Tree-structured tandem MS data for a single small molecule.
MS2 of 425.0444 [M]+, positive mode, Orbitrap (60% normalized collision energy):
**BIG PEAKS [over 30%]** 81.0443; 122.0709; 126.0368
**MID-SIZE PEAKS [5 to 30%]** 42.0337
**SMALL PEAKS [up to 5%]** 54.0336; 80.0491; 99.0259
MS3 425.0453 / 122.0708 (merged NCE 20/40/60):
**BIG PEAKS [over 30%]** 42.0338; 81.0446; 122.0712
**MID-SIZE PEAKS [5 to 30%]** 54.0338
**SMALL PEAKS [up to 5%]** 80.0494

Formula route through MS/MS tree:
C12H19N4O7P2S+, minus C6H11NO7P2S gives C6H8N3+
FORMULA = C12H19N4O7P2S+
SMILES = Cc1ncc(C[n+]2csc(CCOP(=O)(O)OP(=O)(O)O)c2C)c(N)n1
NAME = thiamine diphosphate
